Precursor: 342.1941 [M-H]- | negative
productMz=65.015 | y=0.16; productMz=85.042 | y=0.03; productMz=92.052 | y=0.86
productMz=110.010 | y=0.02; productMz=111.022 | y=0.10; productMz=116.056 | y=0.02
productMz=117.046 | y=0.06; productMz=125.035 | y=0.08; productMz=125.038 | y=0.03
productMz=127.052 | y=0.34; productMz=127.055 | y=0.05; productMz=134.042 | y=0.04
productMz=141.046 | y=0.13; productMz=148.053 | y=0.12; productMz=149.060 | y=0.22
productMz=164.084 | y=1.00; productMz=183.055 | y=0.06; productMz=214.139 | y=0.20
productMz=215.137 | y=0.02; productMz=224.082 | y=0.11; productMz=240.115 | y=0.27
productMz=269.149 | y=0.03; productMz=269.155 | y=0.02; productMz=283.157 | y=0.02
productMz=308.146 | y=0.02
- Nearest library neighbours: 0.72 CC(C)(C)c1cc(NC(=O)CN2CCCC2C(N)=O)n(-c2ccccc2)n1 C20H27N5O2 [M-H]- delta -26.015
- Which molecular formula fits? C18H25N5O2
- Structure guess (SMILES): C(N)(=O)CN(C)CC(=O)Nc1cc(C(C)(C)C)nn1-c1ccccc1
- Instrument: Bruker timsTOF Pro 2
- CE: 60 eV
- Collision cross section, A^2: 194.2
